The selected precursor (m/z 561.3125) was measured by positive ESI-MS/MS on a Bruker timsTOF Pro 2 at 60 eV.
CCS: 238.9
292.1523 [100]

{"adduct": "[2M+Na]+", "formula": "C14H23NO4", "fragments": "292.1523 C14H23NNaO4+"}
